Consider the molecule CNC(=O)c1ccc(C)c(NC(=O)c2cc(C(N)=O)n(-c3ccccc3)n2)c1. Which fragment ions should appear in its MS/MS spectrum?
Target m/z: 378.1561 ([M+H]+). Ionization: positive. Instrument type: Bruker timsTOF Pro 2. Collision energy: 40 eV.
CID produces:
347.115, 6 (C19H15N4O3+) / 329.104, 3 (C19H13N4O2+) / 319.120, 3 (C18H15N4O2+) / 302.094, 2 (C18H12N3O2+) / 274.098, 5 (C17H12N3O+) / 232.073, 3 / 214.062, 100 (C11H8N3O2+) / 197.035, 7 (C11H5N2O2+) / 171.056, 15 (C10H7N2O+) / 143.061, 4 (C9H7N2+) / 116.050, 5 (C8H6N+)
CCS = 202.4
